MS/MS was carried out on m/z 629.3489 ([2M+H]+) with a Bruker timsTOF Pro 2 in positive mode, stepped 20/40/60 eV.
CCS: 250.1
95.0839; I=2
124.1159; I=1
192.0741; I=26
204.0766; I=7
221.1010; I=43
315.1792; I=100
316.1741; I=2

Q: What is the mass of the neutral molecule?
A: 314.1718
Q: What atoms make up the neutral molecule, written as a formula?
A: C15H21F3N4
Q: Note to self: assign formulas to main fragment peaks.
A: 315.1792 C15H22F3N4+; 221.1010 C8H12F3N4+; 192.0741 C7H9F3N3+
Q: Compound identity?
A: N-{[6-(trifluoromethyl)-5H,6H,7H,8H-[1,2,4]triazolo[4,3-a]pyridin-3-yl]methyl}spiro[2.4]heptan-4-amine
Q: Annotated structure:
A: C1(C(F)(F)F)CCc2nnc(CNC3CCCC34CC4)n2C1
